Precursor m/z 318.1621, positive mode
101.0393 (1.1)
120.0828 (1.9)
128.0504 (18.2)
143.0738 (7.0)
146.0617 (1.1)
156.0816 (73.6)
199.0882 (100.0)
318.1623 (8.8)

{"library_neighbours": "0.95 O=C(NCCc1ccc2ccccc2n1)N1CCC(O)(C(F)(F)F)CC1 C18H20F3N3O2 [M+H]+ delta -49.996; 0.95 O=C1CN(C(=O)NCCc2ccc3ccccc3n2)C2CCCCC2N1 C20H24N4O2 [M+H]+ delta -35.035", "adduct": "[M+H]+", "neutral_mass": "317.1540", "candidate_formulas": "C14H21F2N3O3 (-0.9 ppm), C8H22F2N7O2P (+2.4 ppm), C17H20FN3O2 (+2.7 ppm), C12H23N5O3S (+8.4 ppm); 31 CHNOPSFCl formulas within 10 ppm", "formula": "C17H20FN3O2", "smiles": "O=C(NCCc1ccc2ccccc2n1)N1CC(F)CC1CO", "name": "4-fluoro-2-(hydroxymethyl)-N-[2-(quinolin-2-yl)ethyl]pyrrolidine-1-carboxamide", "instrument": "Bruker timsTOF Pro 2", "collision_energy": "20/40/60 eV combined", "ccs": "173.9"}
